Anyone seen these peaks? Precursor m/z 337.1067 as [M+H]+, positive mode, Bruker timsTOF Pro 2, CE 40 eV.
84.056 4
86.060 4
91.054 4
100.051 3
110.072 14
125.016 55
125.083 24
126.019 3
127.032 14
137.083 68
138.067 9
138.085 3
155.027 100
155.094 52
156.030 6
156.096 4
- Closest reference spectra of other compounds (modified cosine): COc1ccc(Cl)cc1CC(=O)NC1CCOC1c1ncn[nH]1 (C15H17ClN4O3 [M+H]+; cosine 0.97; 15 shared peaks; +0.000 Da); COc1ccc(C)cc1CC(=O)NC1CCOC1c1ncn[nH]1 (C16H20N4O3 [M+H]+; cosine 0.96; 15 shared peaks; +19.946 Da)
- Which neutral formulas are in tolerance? C15H17ClN4O3 (+1.5 ppm), C21H17FOS (+3.0 ppm), C15H17ClF4N2 (-6.6 ppm); 92 CHNOPSFCl formulas within 10 ppm
- Elemental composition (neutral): C15H17ClN4O3
- Characteristic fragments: 125.016 = chlorobenzyl, 91.054 = benzyl/tropylium
- Annotated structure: c1cc(Cl)c(CC(=O)NC2CCOC2c2ncn[nH]2)c(OC)c1
- Putative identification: 2-(2-chloro-6-methoxyphenyl)-N-[(2R,3S)-2-(1H-1,2,4-triazol-5-yl)oxolan-3-yl]acetamide
